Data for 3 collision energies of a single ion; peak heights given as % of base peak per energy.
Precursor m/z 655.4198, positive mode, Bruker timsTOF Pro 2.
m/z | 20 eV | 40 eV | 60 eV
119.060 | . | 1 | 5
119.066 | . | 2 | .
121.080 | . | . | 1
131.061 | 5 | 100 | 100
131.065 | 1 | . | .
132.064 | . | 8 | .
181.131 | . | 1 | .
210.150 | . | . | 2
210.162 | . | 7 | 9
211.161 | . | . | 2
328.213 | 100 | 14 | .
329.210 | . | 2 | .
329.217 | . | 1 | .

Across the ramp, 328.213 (C18H26N5O+) is the base peak at the low end and 131.061 (C8H7N2+) at the high end.
Q: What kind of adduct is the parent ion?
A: [2M+H]+
Q: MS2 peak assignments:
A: 328.213 C18H26N5O+, 131.061 C8H7N2+
Q: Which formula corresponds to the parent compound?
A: C18H25N5O
Q: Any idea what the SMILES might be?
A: CN1CCCC2(CCN(C(=O)NCc3cnn4ccccc34)C2)C1
